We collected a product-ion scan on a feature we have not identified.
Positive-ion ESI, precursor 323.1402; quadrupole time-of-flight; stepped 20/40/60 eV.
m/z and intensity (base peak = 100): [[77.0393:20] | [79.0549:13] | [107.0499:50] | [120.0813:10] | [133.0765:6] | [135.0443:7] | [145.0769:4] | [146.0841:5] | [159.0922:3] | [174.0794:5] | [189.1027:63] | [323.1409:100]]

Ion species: [M+H]+
What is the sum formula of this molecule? C19H18N2O3
Substructure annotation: amide, phenol, benzene ring
Structure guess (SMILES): Cc1coc(-c2ccc(C)c(NC(=O)Cc3ccccc3O)c2)n1
